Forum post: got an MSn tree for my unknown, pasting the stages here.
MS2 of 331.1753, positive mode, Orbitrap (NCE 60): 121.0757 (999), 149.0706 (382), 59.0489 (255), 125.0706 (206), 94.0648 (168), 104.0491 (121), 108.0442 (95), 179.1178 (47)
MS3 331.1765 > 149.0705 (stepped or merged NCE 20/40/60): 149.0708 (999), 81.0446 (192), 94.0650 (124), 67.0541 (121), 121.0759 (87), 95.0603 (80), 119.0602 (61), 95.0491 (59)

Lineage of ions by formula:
C17H23N4O3+ -(C9H14N2O2)-> C8H9N2O+
{"adduct": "[M+H]+", "formula": "C17H22N4O3", "smiles": "COCCOc1cc(CNC(=O)C2CCc3nc[nH]c3C2)ccn1"}
